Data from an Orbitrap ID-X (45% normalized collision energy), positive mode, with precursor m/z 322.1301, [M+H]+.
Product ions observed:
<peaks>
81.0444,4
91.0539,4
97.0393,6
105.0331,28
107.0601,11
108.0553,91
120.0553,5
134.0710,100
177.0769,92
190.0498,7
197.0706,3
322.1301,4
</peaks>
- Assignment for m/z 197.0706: C12H9N2O+
- Which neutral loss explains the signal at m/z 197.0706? C5H7N3O
- Neutral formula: C17H15N5O2
- Rings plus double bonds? 13
- Functional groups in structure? amide, benzene ring
- SMILES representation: O=C(NC1CN(c2cnccn2)C1)c1cc(-c2ccccc2)on1
